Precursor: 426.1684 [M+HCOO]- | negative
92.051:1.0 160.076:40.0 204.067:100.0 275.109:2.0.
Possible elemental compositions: C15H29Cl2N5O2 (+1.0 ppm), C15H25F2N3O6 (-2.5 ppm), C21H23N3O4 (+3.5 ppm), C15H32N3O2PS2 (+7.5 ppm); 79 CHNOPSFCl formulas within 10 ppm
State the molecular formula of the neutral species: C21H23N3O4
PRECURSOR_FORMULA: C22H24N3O6-
Which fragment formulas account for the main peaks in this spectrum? 204.067 C11H10NO3-; 160.076 C10H10NO-
Deduced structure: CC(OC(=O)c1cccc(N2CCCC2=O)c1)C(=O)NCCc1ccncc1
Instrument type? Bruker timsTOF Pro 2
Energy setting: 40 eV
Collision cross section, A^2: 201.9
